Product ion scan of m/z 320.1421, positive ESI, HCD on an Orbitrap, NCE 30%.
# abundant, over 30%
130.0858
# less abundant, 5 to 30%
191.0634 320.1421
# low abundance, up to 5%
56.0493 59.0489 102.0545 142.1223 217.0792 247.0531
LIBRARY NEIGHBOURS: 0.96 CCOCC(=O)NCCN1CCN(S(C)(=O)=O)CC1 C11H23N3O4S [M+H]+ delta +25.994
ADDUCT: [M+H]+
CANDIDATE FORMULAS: C15H23ClFNO3 (-0.7 ppm), C16H21N3O2S (-2.0 ppm), C10H24Cl2FN5O (+2.0 ppm), C11H24F2NO5P (-3.7 ppm); 22 CHNOPSFCl formulas within 5 ppm
FORMULA: C16H21N3O2S
SMILES: CCOCC(=O)NCCn1nc(-c2cccs2)cc1C1CC1
